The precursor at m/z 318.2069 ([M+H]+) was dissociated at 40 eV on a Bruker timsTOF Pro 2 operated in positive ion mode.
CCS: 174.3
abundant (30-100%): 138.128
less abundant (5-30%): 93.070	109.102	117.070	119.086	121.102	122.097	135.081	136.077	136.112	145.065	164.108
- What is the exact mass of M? 317.1991
- Precursor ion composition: C19H28NO3+
- Give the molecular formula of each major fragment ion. 138.128 C9H16N+, 135.081 C9H11O+, 109.102 C8H13+
- Neutral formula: C19H27NO3
- RDBE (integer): 7
- Identify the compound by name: 1-(4a-hydroxy-decahydroisoquinolin-2-yl)-2-hydroxy-2-methyl-3-phenylpropan-1-one
- Give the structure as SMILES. C1CCCC2CN(C(=O)C(C)(O)Cc3ccccc3)CCC12O
